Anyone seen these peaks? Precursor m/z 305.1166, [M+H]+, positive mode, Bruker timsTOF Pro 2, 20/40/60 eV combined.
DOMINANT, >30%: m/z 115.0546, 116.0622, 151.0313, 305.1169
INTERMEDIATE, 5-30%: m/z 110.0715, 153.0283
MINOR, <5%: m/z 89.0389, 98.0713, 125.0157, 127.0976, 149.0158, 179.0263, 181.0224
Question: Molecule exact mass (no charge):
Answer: 304.1091
Question: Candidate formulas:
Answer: C15H17ClN4O (+0.8 ppm), C9H19ClF2N4O3 (-6.7 ppm), C11H23Cl2FN2O2 (-9.0 ppm); 53 CHNOPSFCl formulas within 10 ppm
Question: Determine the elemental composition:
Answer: C15H17ClN4O
Question: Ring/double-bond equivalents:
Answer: 9
Question: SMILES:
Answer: Cc1nnc(CNC(=O)C2(c3ccc(Cl)cc3)CC2)n1C
